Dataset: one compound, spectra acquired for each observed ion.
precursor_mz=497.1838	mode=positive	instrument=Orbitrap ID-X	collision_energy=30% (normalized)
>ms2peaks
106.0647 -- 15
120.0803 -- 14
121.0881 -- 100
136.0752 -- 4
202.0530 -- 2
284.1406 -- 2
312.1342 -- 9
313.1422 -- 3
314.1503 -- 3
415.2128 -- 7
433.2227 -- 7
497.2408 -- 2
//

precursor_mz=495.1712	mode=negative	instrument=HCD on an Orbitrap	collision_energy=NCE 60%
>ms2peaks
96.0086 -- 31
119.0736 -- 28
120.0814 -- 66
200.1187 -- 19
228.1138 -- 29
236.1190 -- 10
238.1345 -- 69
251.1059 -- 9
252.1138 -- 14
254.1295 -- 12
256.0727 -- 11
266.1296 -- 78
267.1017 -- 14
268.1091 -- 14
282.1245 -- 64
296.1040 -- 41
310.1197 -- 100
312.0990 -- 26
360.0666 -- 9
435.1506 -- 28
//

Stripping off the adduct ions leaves 496.1765 from 497.1838 as [M+H]+; 496.1785 from 495.1712 as [M-H]-.
1. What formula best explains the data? C25H28N4O5S
2. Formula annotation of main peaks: from the [M+H]+ precursor, 312.1342 C17H18N3O3+; 121.0881 C8H11N+; 120.0803 C8H10N+; 106.0647 C7H8N+
3. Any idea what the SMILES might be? CCCc1nn2c(c1-c1ccc(OC)c(S(=O)(=O)Nc3ccc(CC)cc3)c1)NC(=O)CCC2=O
